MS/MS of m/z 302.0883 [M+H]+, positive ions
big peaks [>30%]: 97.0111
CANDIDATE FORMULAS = C13H19NO3S2 (+1.3 ppm), C8H12ClN9O2 (+2.6 ppm), C10H17F2NO5S (+4.9 ppm); 41 CHNOPSFCl formulas within 10 ppm
FORMULA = C13H19NO3S2
RDBE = 5
SMILES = CCCN(C(=O)Cc1cccs1)C1CCS(=O)(=O)C1
INSTRUMENT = Bruker timsTOF Pro 2
COLLISION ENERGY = 60 eV
CCS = 164.2
